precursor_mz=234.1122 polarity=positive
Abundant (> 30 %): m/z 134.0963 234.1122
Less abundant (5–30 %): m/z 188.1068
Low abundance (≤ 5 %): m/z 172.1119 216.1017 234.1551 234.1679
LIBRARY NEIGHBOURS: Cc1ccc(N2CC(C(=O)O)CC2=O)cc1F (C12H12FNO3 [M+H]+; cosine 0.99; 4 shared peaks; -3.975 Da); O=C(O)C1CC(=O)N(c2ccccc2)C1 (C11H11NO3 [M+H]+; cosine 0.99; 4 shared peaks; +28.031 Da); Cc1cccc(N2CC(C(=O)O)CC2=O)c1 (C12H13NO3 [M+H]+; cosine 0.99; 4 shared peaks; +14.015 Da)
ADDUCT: [M+H]+
FORMULA: C13H15NO3
FRAGMENTS: 216.1017 C13H14NO2+; 188.1068 C12H14NO+; 134.0963 C9H12N+
SMILES: c1c(N2CC(C(=O)O)CC2=O)ccc(C)c1C
INSTRUMENT: Orbitrap ID-X
COLLISION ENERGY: 20% (normalized)
